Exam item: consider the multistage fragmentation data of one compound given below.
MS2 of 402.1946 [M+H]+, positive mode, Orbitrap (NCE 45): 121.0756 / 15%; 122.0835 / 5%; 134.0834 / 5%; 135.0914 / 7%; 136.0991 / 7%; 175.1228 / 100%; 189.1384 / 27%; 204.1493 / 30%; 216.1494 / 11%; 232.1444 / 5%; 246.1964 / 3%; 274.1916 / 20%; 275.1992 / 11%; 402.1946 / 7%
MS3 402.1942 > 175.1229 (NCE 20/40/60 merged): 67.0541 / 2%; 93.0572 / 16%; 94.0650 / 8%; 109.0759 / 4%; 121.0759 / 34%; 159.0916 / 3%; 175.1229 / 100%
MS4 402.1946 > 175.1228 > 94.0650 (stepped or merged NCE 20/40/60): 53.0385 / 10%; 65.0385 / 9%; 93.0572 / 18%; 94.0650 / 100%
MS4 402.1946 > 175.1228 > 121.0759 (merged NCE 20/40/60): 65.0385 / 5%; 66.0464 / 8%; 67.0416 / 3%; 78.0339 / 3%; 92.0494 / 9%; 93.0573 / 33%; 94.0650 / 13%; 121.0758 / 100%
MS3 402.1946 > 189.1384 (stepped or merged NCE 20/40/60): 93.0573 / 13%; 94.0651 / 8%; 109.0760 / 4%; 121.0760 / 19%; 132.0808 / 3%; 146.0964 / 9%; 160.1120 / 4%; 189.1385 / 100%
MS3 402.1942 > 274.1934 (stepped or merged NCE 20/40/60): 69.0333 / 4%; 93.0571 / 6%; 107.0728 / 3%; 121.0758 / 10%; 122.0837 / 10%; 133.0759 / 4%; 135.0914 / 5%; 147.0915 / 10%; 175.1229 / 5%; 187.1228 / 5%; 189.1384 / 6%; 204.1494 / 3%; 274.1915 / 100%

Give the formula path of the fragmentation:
C22H29ClN3O2+ -(C11H14ClNO2)-> C11H15N2+ -(C5H7N)-> C6H8N+
C22H29ClN3O2+ -(C11H14ClNO2)-> C11H15N2+ -(C4H6)-> C7H9N2+
C22H29ClN3O2+ -(C10H12ClNO2)-> C12H17N2+
Formula	C22H28ClN3O2
Smiles	c1cc(OC(C)(C)C(=O)NCC2CCN(c3ccnc(C)c3)CC2)ccc1Cl
